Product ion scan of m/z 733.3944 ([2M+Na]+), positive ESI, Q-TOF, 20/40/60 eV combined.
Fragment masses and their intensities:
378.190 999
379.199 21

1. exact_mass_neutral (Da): 355.2008
2. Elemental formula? C19H25N5O2
3. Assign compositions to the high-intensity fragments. 378.190 C19H25N5NaO2+
